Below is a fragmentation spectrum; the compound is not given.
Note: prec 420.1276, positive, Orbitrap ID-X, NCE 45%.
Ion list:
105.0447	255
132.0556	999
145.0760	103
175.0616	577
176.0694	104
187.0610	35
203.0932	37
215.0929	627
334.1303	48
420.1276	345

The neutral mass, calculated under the [M+H]+ assumption, is 420.1276 - 1.0073 = 419.1203 Da.
94 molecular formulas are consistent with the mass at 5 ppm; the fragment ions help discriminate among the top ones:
C16H21Cl2F2N7 -0.1 ppm, 100%
C19H16F3N5O3 -0.5 ppm, 100%
C14H22N5O8P -0.7 ppm, 100%
The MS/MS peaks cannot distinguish C19H16F3N5O3 from C16H21Cl2F2N7. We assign C19H16F3N5O3 (-0.5 ppm error, RDBE 13).
Observed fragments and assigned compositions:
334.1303 C18H16N5O2+, loss of CHF3O
215.0929 C11H11N4O+, loss of C8H6F3NO2
203.0932 C10H11N4O+, loss of C9H6F3NO2
187.0610 C9H7N4O+, loss of C10H10F3NO2
175.0616 C8H7N4O+, loss of C11H10F3NO2
Fragment-to-structure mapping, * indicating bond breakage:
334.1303 *c1ccc(NC(=O)Cn2nc(-c3cccnc3)n(C3CC3)c2=O)cc1
215.0929 *Cn1nc(-c2cccnc2)n(C2CC2)c1=O
203.0932 *n1nc(-c2cccnc2)n(C2CC2)c1=O
175.0616 *Cn1nc(-c2cccnc2)n(*)c1=O
We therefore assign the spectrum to O=C(Cn1nc(-c2cccnc2)n(C2CC2)c1=O)Nc1ccc(OC(F)(F)F)cc1, a compound of formula C19H16F3N5O3.
